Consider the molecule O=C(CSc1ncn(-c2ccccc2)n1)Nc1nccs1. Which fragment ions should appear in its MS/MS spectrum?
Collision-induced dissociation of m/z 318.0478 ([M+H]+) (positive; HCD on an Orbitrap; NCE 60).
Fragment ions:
strong (>30%): 104.0493 101.0166 [C3H5N2S+] 190.0433 [C9H8N3S+] 163.0323
medium (5-30%): 132.0680 161.0167 [C8H5N2S+] 162.0245 87.0010 208.0540 131.0602 136.0214 95.0490 119.0603 146.0711 [C8H8N3+] 91.0540
weak (<5%): 178.0433 [C8H8N3S+] 105.0446 59.9901 [CH2NS+]
